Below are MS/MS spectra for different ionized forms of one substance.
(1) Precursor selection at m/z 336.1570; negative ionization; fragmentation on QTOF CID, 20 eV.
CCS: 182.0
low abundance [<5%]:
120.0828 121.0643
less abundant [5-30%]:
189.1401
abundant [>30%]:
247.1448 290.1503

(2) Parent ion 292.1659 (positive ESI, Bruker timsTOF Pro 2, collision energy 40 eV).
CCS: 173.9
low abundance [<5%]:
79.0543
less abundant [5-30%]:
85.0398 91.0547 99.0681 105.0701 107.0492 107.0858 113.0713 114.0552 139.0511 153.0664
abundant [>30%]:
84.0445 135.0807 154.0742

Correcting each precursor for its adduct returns 291.1588 from 336.1570 as [M+HCOO]-, 291.1586 from 292.1659 as [M+H]+.
Anyone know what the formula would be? C15H21N3O3
Fragment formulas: from the [M+H]+ precursor, 154.0742 C7H10N2O2+; 135.0807 C9H11O+; 113.0713 C5H9N2O+; 99.0681 C5H9NO+; 84.0445 C4H6NO+
Proposed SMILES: O=C(N)N1CCC(NC(=O)COc2ccc(CC)cc2)C1
